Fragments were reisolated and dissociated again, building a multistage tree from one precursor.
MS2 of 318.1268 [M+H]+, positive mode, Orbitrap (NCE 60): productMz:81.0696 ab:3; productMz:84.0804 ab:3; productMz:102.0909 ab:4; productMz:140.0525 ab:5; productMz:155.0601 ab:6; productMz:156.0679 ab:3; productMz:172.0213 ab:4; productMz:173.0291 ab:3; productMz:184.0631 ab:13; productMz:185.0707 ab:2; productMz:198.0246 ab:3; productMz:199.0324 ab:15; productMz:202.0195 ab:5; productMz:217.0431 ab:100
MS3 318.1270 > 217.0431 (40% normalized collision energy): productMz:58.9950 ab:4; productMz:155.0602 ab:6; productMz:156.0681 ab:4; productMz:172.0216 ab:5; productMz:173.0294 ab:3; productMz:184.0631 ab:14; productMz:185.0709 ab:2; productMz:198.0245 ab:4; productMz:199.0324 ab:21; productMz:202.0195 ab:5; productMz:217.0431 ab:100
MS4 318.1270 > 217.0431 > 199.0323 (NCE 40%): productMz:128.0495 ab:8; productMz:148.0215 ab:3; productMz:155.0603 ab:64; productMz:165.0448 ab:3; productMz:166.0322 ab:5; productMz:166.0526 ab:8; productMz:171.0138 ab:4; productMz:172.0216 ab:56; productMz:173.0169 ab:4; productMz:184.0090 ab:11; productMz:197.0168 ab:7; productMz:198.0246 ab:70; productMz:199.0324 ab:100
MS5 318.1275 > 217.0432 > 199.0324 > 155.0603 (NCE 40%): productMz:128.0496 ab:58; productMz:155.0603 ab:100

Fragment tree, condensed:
C16H20N3O2S+ -(C5H11NO)-> C11H9N2OS+ -(H2O)-> C11H7N2S+ -(CS)-> C10H7N2+
Based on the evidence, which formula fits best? C16H19N3O2S. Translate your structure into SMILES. Cc1ccc(-c2ncccc2NC(=O)N2CCCC2CO)s1.
